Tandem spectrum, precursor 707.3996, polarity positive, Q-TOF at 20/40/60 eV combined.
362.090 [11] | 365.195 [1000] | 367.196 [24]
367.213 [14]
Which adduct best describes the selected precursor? [2M+Na]+
Calc. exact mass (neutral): 342.2056
Identify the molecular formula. C19H26N4O2
Major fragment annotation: 365.195 C19H26N4NaO2+
